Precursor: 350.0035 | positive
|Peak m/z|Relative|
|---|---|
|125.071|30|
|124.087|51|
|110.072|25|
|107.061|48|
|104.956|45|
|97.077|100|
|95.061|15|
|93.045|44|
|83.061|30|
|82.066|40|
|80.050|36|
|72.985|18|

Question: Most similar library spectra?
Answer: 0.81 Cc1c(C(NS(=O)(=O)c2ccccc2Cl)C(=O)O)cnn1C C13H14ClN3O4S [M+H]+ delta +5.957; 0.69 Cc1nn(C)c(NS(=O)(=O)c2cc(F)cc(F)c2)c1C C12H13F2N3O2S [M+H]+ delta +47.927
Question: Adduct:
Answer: [M+H]+
Question: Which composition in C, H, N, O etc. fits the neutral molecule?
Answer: C11H12ClN3O4S2
Question: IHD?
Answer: 7
Question: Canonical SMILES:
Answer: Cc1c(C(NS(=O)(=O)c2ccc(Cl)s2)C(=O)O)cnn1C
Question: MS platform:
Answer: Bruker timsTOF Pro 2
Question: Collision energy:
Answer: 60 eV
Question: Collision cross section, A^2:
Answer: 177.2
